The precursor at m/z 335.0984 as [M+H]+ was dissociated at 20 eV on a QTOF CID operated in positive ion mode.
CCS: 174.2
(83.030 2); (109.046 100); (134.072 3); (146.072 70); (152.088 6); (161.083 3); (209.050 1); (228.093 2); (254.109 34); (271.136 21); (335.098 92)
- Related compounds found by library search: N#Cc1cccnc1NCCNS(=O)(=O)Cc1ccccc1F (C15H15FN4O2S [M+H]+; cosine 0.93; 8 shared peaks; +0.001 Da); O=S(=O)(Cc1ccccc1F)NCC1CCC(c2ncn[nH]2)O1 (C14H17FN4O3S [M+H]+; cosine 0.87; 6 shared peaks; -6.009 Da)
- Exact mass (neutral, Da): 334.0900
- Formulas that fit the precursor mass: C15H15FN4O2S (+3.4 ppm), C10H21F2N2O4PS (-4.9 ppm), C12H13F3N4O4 (+6.7 ppm), C9H18Cl2F2N6O (+7.2 ppm), C10H13F3N8S (-7.4 ppm); 88 CHNOPSFCl formulas within 10 ppm
- Proposed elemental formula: C15H15FN4O2S
- Ion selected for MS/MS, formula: C15H16FN4O2S+
- Neutral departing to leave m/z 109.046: C8H10N4O2S
- Inferred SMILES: N#Cc1cccnc1NCCNS(=O)(=O)Cc1cccc(F)c1
